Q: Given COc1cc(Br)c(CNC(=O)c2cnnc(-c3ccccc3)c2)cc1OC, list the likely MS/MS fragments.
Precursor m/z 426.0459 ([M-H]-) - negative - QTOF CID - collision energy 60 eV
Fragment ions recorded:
78.9195 <100> (Br-); 102.0408 <4>; 127.0556 <55>; 134.0254 <4>; 141.0474 <12>; 155.0643 <7>; 239.9276 <3>; 244.0884 <6>
Ion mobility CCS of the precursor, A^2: 201.2
